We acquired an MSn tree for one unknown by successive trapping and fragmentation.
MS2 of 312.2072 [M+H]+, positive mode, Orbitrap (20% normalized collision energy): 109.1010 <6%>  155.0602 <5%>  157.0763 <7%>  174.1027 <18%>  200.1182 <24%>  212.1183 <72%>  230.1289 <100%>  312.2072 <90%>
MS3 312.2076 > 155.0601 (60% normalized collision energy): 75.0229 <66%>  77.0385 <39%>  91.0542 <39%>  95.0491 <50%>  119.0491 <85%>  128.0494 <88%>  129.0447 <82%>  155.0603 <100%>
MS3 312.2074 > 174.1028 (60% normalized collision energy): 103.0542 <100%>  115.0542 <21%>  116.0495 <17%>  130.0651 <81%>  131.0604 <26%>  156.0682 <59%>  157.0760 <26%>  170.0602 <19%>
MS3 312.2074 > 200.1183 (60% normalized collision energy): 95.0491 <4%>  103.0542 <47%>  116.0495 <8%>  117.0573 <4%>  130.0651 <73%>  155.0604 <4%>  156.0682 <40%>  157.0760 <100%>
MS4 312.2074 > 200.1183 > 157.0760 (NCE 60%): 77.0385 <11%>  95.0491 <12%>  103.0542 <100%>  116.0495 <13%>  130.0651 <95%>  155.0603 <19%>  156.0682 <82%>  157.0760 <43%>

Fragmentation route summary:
C19H26N3O+ -(C9H19NO)-> C10H7N2+
C19H26N3O+ -(C9H14O)-> C10H12N3+
C19H26N3O+ -(C7H12O)-> C12H14N3+ -(C2H5N)-> C10H9N2+
formula: C19H25N3O
smiles: c1ccc(-n2ccnc2)c(CNC2CCOC3(CCCC3)C2)c1
